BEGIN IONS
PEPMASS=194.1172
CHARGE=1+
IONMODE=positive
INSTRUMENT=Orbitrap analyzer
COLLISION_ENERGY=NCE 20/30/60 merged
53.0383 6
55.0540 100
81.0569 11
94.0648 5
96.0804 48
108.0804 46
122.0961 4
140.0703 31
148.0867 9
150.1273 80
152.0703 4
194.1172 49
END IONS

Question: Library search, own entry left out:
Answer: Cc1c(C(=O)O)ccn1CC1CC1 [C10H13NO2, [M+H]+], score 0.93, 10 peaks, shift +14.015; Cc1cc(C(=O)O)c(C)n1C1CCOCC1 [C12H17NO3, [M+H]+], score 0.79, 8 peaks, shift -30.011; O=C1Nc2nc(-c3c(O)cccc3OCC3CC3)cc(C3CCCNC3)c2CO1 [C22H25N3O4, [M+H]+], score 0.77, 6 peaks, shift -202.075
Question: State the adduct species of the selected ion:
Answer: [M+H]+
Question: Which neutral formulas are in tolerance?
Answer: C11H15NO2 (-1.8 ppm), C6H16ClN5 (+2.6 ppm)
Question: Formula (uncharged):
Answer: C11H15NO2
Question: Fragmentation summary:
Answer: 150.1273 C10H16N+; 140.0703 C7H10NO2+; 108.0804 C7H10N+; 96.0804 C6H10N+; 55.0540 C4H7+
Question: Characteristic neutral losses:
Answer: CO2 (carbon dioxide) to 150.1273
Question: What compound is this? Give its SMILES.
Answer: Cc1cc(C(=O)O)c(C)n1CC1CC1
